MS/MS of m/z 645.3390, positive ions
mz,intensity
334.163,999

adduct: [2M+Na]+
formula: C17H21N5O
precursor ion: C34H42N10NaO2+
fragments: 334.163 C17H21N5NaO+
instrument: Bruker timsTOF Pro 2
collision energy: 20 eV
ccs: 248.5
